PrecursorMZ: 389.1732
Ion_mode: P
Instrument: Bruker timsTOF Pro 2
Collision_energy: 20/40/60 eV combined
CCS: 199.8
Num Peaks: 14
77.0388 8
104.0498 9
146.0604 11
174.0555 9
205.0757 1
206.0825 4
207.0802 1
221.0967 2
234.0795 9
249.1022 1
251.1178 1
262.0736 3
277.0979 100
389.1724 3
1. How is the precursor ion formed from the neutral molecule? [M+H]+
2. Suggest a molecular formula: C21H20N6O2
3. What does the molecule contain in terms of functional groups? amide; methoxy; benzene ring; pyrazole
4. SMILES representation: O(C)c1ccc(-c2nn(-c3ccccc3)cc2C(=O)N(C)Cc2nnc[nH]2)cc1
5. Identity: 3-(4-methoxyphenyl)-N-methyl-1-phenyl-N-[(4H-1,2,4-triazol-3-yl)methyl]-1H-pyrazole-4-carboxamide
